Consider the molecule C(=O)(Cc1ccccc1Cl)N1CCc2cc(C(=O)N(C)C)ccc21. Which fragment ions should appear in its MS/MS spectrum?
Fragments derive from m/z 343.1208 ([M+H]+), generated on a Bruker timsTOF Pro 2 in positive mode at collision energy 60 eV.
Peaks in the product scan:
S (> 30 %) | 118.066 [C8H8N+] 146.061 [C9H8NO+] 125.016 [C7H6Cl+]
M (5–30 %) | 72.045 [C3H6NO+] 117.058 [C8H7N+] 91.055 [C7H7+] 89.039 [C7H5+]
W (≤ 5 %) | 90.046 [C7H6+]
CCS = 186.5
